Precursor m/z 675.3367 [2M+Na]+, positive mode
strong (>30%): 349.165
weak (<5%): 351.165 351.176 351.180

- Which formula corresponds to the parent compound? C18H22N4O2
- Which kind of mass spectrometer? Bruker timsTOF Pro 2
- Energy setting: 20 eV
- Collision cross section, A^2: 250.6
